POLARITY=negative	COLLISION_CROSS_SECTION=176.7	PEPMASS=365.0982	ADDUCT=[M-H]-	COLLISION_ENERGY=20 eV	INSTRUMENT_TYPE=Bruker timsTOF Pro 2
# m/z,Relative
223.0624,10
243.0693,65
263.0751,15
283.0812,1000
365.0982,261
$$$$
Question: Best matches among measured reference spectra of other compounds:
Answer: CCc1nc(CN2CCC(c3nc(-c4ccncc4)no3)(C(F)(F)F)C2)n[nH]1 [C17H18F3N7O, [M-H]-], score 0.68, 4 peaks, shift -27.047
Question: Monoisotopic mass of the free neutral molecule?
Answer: 366.1052
Question: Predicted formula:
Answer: C15H13F3N6O2
Question: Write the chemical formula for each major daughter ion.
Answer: 283.0812 C12H10F3N4O-, 243.0693 C12H8FN4O-
Question: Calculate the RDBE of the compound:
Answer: 11
Question: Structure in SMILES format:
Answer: FC(F)(F)C1(c2nc(-c3ccccn3)no2)CCN(Cc2cnon2)C1
Question: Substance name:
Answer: 2-(5-{1-[(1,2,5-oxadiazol-3-yl)methyl]-3-(trifluoromethyl)pyrrolidin-3-yl}-1,2,4-oxadiazol-3-yl)pyridine
